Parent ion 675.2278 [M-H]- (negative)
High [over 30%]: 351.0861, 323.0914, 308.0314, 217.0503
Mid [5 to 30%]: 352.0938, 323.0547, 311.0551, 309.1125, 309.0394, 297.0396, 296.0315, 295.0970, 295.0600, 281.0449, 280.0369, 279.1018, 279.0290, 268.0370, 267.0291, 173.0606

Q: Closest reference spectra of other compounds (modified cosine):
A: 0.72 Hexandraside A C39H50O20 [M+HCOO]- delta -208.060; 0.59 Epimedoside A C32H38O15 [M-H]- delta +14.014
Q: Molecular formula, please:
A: C33H40O15
Q: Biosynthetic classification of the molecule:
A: Shikimates and Phenylpropanoids / Flavonoids
Q: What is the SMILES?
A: COc1ccc(-c2oc3c(CC=C(C)C)c(O)cc(O)c3c(=O)c2OC2OC(C)C(O)C(O)C2OC2OC(CO)C(O)C(O)C2O)cc1
Q: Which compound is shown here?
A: Sagittatoside A
Q: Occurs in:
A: Epimedium sagittatum, Epimedium grandiflorum, among others
Q: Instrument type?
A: Orbitrap ID-X
Q: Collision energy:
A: NCE 60%
